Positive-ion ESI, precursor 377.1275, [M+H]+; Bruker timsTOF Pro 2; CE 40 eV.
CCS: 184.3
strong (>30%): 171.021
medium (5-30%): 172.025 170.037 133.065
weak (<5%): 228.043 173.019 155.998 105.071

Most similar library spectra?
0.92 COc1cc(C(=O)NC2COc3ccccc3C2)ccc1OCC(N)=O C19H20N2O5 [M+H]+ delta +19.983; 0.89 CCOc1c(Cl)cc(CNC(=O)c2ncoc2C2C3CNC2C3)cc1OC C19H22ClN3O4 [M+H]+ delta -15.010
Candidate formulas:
C19H21ClN2O4 (+3.3 ppm), C13H22F2O10 (+5.6 ppm), C17H25FO4S2 (+6.4 ppm), C11H26FN4O3PS2 (+9.1 ppm); 129 CHNOPSFCl formulas within 10 ppm
Suggest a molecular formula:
C19H21ClN2O4
What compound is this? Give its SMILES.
COc1cc(CNC2c3ccccc3CC2O)cc(Cl)c1OCC(N)=O
